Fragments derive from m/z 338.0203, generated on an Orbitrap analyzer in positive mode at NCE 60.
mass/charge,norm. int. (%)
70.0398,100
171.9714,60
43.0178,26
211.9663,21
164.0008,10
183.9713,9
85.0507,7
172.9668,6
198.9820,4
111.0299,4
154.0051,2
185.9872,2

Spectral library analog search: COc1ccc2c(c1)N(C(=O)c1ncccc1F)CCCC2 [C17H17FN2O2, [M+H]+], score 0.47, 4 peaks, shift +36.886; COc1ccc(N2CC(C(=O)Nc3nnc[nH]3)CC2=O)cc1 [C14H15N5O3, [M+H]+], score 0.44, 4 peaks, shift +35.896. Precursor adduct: [M+H]+. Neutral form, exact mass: 337.0133. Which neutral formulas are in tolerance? C13H9Cl2N5O2 (-0.9 ppm), C12H17ClNO2PS2 (+1.0 ppm), C9H7ClF3N7S (+1.8 ppm), C13H5F2N3O6 (-4.8 ppm); 51 CHNOPSFCl formulas within 5 ppm. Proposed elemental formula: C13H9Cl2N5O2. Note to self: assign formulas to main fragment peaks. 211.9663 C9H4Cl2NO+; 183.9713 C8H4Cl2N+; 111.0299 C3H3N4O+; 85.0507 C2H5N4+; 70.0398 C2H4N3+. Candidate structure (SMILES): c1(C(=O)Nn2cnnc2)c(-c2c(Cl)cccc2Cl)noc1C.
